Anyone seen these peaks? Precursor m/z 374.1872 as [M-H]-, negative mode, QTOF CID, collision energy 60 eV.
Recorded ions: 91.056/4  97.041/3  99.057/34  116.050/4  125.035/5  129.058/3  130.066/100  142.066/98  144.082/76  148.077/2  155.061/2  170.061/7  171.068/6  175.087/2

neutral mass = 375.1947
precursor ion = C23H24N3O2-
fragments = 144.082 C10H10N-, 142.066 C10H8N-, 130.066 C9H8N-
formula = C23H25N3O2
rdbe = 13
groups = amide; lactam; benzene ring; indole
smiles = Cc1ccc(CN2CCC(NC(=O)Cc3c[nH]c4c(C)cccc34)C2=O)cc1
